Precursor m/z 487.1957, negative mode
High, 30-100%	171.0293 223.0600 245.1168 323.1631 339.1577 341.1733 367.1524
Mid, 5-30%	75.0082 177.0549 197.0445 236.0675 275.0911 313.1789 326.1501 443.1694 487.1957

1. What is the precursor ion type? [M-H]-
2. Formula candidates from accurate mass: C26H32O9 (-3.4 ppm), C22H28F4N4O4 (-3.5 ppm), C18H32F3N4O6P (+3.7 ppm); 140 CHNOPSFCl formulas within 5 ppm
3. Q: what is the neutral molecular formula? C26H32O9
4. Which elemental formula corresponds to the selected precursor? C26H31O9-
5. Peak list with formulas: 339.1577 C21H23O4-, 323.1631 C21H23O3-, 245.1168 C15H17O3-
6. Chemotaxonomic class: Lipids and lipid-like molecules > Steroids and steroid derivatives > Steroid lactones
7. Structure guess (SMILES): C=C1CC2C3(C)C(=C(O)C(=O)C2(C)C2(C(=O)OC)C(=O)C(C)OC(=O)C12C)C(C)(C)C(=O)CC3O
8. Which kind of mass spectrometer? Orbitrap ID-X
9. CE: NCE 45%
